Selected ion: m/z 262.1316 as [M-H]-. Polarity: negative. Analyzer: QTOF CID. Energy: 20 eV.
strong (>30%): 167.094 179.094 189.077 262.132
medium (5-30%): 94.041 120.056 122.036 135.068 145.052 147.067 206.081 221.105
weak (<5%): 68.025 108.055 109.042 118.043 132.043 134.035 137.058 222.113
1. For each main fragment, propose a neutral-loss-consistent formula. 189.077 C9H9N4O-, 179.094 C8H11N4O-, 167.094 C7H11N4O-, 147.067 C7H7N4-, 135.068 C6H7N4-, 122.036 C5H4N3O-, 120.056 C6H6N3-, 94.041 C4H4N3-
2. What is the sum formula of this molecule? C12H17N5O2
3. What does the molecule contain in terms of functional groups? methoxy; tertiary amine; pyrrolidine
4. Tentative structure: COC1CC(c2ncn[nH]2)N(Cc2cc(C)no2)C1
